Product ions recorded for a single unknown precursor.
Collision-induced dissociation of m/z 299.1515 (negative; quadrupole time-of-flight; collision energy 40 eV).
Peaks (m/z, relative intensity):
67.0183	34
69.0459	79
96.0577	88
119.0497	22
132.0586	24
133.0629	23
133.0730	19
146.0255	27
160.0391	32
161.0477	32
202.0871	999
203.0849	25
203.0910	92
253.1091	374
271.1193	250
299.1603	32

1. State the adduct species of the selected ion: [M-H]-
2. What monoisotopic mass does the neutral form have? 300.1586
3. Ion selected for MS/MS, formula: C16H19N4O2-
4. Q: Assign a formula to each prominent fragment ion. 271.1193 C14H15N4O2-; 253.1091 C14H13N4O-; 202.0871 C12H12NO2-; 96.0577 C4H6N3-; 67.0183 C4H3O-
5. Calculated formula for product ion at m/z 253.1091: C14H13N4O-
6. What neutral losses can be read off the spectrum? C2H4 (ethylene) to 271.1193
7. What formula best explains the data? C16H20N4O2
8. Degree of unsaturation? 9
9. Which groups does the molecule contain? amide, phenol, benzene ring, piperidine
10. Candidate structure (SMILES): CCn1cnc(C(=O)N2CCCCC2c2cccc(O)c2)n1
